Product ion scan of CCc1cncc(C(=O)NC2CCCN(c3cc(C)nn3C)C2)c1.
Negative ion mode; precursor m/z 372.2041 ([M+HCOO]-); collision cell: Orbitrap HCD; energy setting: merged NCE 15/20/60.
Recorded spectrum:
major: [44.9977 326.1988 [C18H24N5O-]]
moderate: [106.0658 [C7H8N-]]
minor: [41.9981 [CNO-] 110.0719 [C5H8N3-]]
